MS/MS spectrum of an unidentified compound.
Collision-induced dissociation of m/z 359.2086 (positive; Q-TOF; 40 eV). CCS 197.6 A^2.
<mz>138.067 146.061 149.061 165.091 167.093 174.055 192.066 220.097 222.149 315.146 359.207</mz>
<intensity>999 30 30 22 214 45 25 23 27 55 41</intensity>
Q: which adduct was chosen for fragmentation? [M+H]+
Which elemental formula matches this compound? C19H26N4O3
Which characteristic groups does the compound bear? amide, aniline nitrogen, benzene ring, pyrazole
Molecular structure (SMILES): CCOc1cc2c(cc1OCC)CN(C(=O)c1c(C)nn(C)c1N)CC2
